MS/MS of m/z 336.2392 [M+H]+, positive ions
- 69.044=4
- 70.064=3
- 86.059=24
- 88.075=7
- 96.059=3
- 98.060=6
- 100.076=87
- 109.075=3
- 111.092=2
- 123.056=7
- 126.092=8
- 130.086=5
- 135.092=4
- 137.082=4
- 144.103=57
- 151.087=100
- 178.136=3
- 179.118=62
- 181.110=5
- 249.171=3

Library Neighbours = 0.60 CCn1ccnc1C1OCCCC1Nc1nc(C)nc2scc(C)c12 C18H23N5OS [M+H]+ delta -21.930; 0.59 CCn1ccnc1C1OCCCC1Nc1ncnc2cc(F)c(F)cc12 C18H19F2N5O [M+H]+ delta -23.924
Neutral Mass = 335.2321
Formula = C17H29N5O2
Rdbe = 6
Smiles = C1COCCN1CC(O)CN1CCc2nnn(C3CC(C)C3)c2C1
Instrument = Bruker timsTOF Pro 2
Collision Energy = 40 eV
Ccs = 180.8
